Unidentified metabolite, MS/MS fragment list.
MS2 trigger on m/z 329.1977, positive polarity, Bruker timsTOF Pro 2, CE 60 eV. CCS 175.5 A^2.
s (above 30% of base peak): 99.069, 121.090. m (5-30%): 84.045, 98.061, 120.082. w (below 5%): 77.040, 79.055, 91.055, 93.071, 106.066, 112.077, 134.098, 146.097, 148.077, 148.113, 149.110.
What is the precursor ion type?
[M+H]+
Determine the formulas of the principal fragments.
121.090 C8H11N+; 120.082 C8H10N+; 106.066 C7H8N+; 98.061 C5H8NO+; 84.045 C4H6NO+
Loss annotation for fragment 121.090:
C10H14N3O2
Neutral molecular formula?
C18H24N4O2
DBE:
9
2D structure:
Cc1cc(C)nc(CN2CCOC(C)C2c2nc(C3CC3)no2)c1
Compound:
(2R,3S)-3-(3-cyclopropyl-1,2,4-oxadiazol-5-yl)-4-[(4,6-dimethylpyridin-2-yl)methyl]-2-methylmorpholine
